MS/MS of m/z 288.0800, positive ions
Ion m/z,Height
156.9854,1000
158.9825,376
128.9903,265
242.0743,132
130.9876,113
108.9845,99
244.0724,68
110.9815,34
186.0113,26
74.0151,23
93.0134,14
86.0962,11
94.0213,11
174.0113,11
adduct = [M+H]+
formula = C13H15ClFNO3
fragments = 242.0743 C12H14ClFNO+; 156.9854 C7H3ClFO+; 128.9903 C6H3ClF+; 108.9845 C6H2Cl+
smiles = c1(Cl)cccc(F)c1C(=O)NC(CC(C)C)C(=O)O
instrument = Bruker timsTOF Pro 2
collision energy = 20/40/60 eV combined
ccs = 159.6
